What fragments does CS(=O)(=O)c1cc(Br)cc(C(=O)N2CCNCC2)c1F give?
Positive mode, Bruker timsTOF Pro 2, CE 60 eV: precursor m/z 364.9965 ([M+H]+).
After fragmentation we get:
78.985	4	CH3O2S+
93.014	12
152.934	8	C6H2Br+
171.932	68	C6H2BrF+
182.946	3
187.927	8
188.935	3
199.927	100	C7H2BrFO+
215.922	4
216.929	3
242.970	4
278.913	45	C8H5BrFO3S+
CCS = 181.8
